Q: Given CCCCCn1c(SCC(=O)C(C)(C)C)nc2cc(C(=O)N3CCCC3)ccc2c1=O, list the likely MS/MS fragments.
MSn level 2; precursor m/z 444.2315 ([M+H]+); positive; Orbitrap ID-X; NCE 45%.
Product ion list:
# BIG PEAKS
57.0697 [C4H9+],276.0802 [C13H14N3O2S+],290.0958 [C14H16N3O2S+],374.1530 [C19H24N3O3S+]
# MID-SIZE PEAKS
242.0923 [C13H12N3O2+],244.1081 [C13H14N3O2+],356.1422 [C19H22N3O2S+],444.2312 [C24H34N3O3S+]
